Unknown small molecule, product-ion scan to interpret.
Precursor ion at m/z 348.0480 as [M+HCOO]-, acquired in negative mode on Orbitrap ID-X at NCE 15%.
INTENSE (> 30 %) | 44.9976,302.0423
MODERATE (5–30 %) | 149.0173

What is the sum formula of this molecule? C14H13N3OS2
SMILES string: O=C(NCCn1ccc(-c2ccsc2)n1)c1ccsc1
